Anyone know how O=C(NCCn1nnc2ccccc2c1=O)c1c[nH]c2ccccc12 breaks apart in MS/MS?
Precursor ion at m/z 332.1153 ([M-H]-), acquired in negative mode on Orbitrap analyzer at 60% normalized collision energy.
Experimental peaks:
• 41.9980 — 25 = CNO-
• 90.0343 — 100
• 116.0499 — 10 = C8H6N-
• 118.0292 — 96
• 141.0451 — 40 = C9H5N2-
• 146.0351 — 85 = C7H4N3O-
• 155.0607 — 77 = C10H7N2-
• 185.0711 — 11 = C11H9N2O-
